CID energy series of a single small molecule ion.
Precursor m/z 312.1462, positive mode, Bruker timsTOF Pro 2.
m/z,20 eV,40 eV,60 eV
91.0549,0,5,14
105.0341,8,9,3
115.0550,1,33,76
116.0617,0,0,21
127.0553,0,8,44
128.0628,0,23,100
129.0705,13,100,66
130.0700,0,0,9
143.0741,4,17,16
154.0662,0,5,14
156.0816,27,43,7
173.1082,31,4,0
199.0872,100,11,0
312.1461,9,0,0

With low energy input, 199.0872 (C12H11N2O+) is the prominent product ion; with high energy input, 128.0628 (C10H8+) is.
{"adduct": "[M+H]+", "fragments": "199.0872 C12H11N2O+; 173.1082 C11H13N2+; 156.0816 C11H10N+; 154.0662 C11H8N+; 143.0741 C10H9N+; 129.0705 C10H9+; 128.0628 C10H8+; 127.0553 C10H7+", "formula": "C16H17N5O2", "name": "(3S,4R)-3-cyano-N-[(4-methyl-1,2,5-oxadiazol-3-yl)methyl]-4-phenylpyrrolidine-1-carboxamide", "smiles": "Cc1nonc1CNC(=O)N1CC(C#N)C(c2ccccc2)C1"}
